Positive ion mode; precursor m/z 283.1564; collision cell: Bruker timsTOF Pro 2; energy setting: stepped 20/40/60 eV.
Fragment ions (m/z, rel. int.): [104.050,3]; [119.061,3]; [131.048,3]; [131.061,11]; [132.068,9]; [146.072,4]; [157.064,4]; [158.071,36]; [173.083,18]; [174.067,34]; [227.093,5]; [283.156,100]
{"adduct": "[M+H]+", "formula": "C16H18N4O", "smiles": "Cc1cc(-c2noc(CCCC3CC3)n2)cc2nc[nH]c12", "name": "5-[5-(3-cyclopropylpropyl)-1,2,4-oxadiazol-3-yl]-7-methyl-1H-1,3-benzodiazole"}
